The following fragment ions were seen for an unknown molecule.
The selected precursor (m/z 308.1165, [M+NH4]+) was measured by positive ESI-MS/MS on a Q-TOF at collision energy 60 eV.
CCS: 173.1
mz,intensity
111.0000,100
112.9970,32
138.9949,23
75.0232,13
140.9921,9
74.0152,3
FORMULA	C15H15ClN2O2
SMILES	C1CC(c2ccc(Cl)cc2)N1C(=O)c1oc(C)nc1C
